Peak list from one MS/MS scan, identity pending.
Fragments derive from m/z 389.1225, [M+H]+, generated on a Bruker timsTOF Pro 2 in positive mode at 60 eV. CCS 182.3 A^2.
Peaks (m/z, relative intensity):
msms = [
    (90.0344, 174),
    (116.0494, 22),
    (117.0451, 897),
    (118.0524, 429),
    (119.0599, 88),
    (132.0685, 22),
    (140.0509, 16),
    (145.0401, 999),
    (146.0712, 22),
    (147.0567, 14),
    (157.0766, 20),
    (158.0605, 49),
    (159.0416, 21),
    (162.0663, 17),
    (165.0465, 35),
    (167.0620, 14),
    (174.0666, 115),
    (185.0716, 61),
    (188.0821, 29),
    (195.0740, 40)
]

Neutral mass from [M+H]+: 389.1225 - 1.0073 = 388.1152 Da.
Mass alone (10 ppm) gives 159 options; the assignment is C19H15F3N4O2, error +1.3 ppm, RDBE 13.
Here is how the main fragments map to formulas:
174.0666 C9H8N3O+, loss of C10H8F3NO
145.0401 C8H5N2O+, loss of C11H11F3N2O
119.0599 C7H7N2+, loss of C12H9F3N2O2
118.0524 C7H6N2+, loss of C12H10F3N2O2
117.0451 C7H5N2+, loss of C12H11F3N2O2
Annotation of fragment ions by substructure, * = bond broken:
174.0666 *CN(*)C(=O)c1ccn2ccnc2c1
145.0401 *C(=O)c1ccn2ccnc2c1
119.0599 *c1ccn2ccnc2c1
118.0524 *c1ccn2ccnc2c1
Answer: 4-{imidazo[1,2-a]pyridine-7-carbonyl}-3-[2-(trifluoromethyl)phenyl]piperazin-2-one; C19H15F3N4O2; O=C1NCCN(C(=O)c2ccn3ccnc3c2)C1c1ccccc1C(F)(F)F
